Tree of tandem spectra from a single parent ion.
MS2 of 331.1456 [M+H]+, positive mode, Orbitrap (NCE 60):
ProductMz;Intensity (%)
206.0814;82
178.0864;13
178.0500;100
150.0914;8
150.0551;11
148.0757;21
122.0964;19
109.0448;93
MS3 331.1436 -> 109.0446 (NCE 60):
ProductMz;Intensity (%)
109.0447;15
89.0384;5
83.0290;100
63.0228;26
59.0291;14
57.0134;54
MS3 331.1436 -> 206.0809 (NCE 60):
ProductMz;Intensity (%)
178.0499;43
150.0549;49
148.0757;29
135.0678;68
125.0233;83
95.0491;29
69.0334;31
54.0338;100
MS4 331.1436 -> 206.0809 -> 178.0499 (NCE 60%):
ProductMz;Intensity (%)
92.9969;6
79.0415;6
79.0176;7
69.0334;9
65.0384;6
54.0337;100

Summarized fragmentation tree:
C18H20FN2O3+ -(C11H14N2O3)-> C7H6F+
C18H20FN2O3+ -(C7H8FN)-> C11H12NO3+ -(C2H4)-> C9H8NO3+
Formula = C18H19FN2O3
Smiles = COc1cc(=O)n2c(c1C(=O)NCc1ccc(F)cc1)CCCC2
